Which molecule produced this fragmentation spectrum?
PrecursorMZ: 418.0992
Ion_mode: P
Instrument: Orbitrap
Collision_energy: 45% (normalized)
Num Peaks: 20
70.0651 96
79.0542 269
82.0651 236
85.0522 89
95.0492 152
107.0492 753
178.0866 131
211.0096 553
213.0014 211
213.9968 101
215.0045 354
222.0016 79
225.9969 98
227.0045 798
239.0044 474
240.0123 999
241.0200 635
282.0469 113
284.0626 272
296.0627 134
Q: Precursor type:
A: [M+H]+
Q: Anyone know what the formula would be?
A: C20H20ClN3O3S
Q: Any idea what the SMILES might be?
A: COc1ccc(Cl)c2sc(N3CCN(C(=O)COc4ccccc4)CC3)nc12
